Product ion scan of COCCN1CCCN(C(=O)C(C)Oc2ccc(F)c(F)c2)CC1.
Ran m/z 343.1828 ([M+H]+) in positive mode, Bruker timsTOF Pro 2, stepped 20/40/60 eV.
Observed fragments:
m/z 109.089 <3> = C7H11N+; 112.078 <4> = C6H10NO+; 113.084 <7> = C6H11NO+; 114.092 <11> = C6H12NO+; 126.093 <12> = C7H12NO+; 127.037 <4> = C7H5F2+; 157.047 <6> = C8H7F2O+; 169.134 <12> = C9H17N2O+; 242.100 <6> = C12H14F2NO2+; 311.157 <5> = C16H21F2N2O2+; 343.183 <100> = C17H25F2N2O3+
